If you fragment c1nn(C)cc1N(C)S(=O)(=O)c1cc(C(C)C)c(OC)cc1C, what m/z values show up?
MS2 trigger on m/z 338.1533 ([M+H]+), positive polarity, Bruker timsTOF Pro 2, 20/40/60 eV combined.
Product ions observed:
Abundant (30-100%) at m/z 110.072 [C5H8N3+]	338.154 [C16H24N3O3S+].
Less abundant (5-30%) at m/z 69.045 [C3H5N2+]	83.061 [C4H7N2+]	96.056 [C4H6N3+]	163.112 [C11H15O+].
Low abundance (0-5%) at m/z 91.054 [C7H7+]	105.070 [C8H9+]	131.086 [C10H11+]	133.101 [C10H13+]	179.107	227.074 [C11H15O3S+].
Ion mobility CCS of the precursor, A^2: 186.6
